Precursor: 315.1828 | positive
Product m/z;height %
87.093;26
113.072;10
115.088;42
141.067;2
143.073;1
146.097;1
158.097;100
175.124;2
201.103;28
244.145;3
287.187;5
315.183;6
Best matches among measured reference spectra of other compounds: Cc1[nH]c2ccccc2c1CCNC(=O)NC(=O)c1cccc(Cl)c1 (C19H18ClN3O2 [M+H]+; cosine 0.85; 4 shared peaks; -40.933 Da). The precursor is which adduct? [M+H]+. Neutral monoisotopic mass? 314.1743. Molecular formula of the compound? C17H22N4O2. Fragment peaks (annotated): 287.187 C16H23N4O+; 201.103 C12H13N2O+; 158.097 C11H12N+; 115.088 C5H11N2O+; 113.072 C5H9N2O+; 87.093 C4H11N2+. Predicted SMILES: Cc1ccc2c(CCNC(=O)N3CCNC(=O)C3C)c[nH]c2c1. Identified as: 2-methyl-N-[2-(6-methyl-1H-indol-3-yl)ethyl]-3-oxopiperazine-1-carboxamide. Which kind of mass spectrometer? Bruker timsTOF Pro 2. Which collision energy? 20 eV. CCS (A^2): 172.6.
